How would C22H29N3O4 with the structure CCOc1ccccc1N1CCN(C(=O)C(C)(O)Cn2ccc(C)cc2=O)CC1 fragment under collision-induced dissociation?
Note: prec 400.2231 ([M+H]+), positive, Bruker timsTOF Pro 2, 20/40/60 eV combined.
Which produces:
over 30% | 166.0869 / 194.0819
5 to 30% | 110.0602 / 400.2242
up to 5% | 92.0496
